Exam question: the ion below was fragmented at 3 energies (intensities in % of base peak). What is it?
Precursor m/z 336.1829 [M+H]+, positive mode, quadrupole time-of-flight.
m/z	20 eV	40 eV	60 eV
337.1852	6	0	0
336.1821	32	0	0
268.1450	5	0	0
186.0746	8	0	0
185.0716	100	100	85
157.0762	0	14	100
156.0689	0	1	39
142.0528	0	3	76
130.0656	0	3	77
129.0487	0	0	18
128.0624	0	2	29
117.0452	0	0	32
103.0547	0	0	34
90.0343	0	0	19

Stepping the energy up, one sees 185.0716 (C11H9N2O+) lose its lead to 157.0762 (C10H9N2+).
fragments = 185.0716 C11H9N2O+, 157.0762 C10H9N2+, 156.0689 C10H8N2+, 142.0528 C9H6N2+, 130.0656 C9H8N+, 117.0452 C7H5N2+, 90.0343 C6H4N+
formula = C19H21N5O
smiles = Cc1cnn(-c2ccc(C(=O)N3CCCC(n4cccn4)C3)cc2)c1
